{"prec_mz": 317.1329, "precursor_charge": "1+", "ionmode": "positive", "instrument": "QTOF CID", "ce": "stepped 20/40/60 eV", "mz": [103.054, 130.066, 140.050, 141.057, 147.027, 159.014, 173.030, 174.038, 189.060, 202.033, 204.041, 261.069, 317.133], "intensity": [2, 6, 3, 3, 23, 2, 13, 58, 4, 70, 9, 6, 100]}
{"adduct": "[M+H]+", "formula": "C17H20N2O2S", "smiles": "Cc1nc(-c2ccsc2)ccc1C(=O)N1CCOCC1(C)C"}
